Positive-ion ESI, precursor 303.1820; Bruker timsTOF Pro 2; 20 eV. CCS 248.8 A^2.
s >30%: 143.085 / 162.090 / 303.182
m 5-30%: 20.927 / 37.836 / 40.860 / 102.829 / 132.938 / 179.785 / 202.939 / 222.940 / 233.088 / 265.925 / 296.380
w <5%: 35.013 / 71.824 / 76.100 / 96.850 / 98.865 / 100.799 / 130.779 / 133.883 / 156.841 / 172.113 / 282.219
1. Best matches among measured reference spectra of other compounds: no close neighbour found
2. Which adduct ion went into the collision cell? [M+H]+
3. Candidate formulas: C16H22N4O2 (+1.5 ppm), C16H30OS2 (+3.0 ppm), C14H27N2O3P (-4.0 ppm); 16 CHNOPSFCl formulas within 10 ppm
4. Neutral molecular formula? C16H22N4O2
5. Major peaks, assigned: 162.090 C10H12NO+
6. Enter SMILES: Cc1cc(C(=O)N2CC(N3CCNC3=O)C2)c(C)n1C1CC1
